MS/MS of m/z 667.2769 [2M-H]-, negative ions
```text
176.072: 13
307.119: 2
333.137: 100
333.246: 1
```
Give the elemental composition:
C19H18N4O2
The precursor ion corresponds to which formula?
C38H35N8O4-
For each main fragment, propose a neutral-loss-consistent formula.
333.137 C19H17N4O2-; 176.072 C10H10NO2-
Give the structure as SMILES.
Cc1ccc(C(=O)N2CCn3c(nnc3-c3ccccc3)C2)cc1O
Instrument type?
Bruker timsTOF Pro 2
Energy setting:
20/40/60 eV combined
CCS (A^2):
254.1
